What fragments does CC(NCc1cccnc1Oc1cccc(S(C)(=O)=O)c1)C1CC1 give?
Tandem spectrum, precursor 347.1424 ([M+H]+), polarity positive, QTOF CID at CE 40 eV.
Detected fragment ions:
182.061:100[C12H8NO+] 183.068:47[C12H9NO+] 184.076:16[C12H10NO+]
CCS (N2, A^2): 178.4
